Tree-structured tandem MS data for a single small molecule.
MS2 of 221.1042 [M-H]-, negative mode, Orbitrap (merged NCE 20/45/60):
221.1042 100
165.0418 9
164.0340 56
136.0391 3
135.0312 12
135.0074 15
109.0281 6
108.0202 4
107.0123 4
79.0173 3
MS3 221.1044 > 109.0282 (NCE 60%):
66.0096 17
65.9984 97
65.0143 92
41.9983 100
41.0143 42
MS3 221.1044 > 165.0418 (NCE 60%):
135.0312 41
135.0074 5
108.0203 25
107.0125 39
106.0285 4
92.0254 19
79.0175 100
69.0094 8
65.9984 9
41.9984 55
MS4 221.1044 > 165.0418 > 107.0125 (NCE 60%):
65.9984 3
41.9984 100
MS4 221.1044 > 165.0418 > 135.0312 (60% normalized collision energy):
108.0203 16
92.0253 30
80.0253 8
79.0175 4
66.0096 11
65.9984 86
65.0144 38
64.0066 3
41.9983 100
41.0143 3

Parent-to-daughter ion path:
C10H13N4O2- -(C4H8)-> C6H5N4O2- -(CH2O)-> C5H3N4O-
Formula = C10H14N4O2
Name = 3-Isobutyl-1-methylxanthine
Smiles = CC(C)Cn1c(=O)n(C)c(=O)c2[nH]cnc21
